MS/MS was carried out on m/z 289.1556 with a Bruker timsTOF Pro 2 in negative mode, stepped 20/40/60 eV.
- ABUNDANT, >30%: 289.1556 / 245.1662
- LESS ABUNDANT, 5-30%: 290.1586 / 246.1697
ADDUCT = [M-H]-
FORMULA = C16H22N2O3
SMILES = O=C(NC1CCNCC(C)(C)C1)c1ccc(C(=O)O)cc1
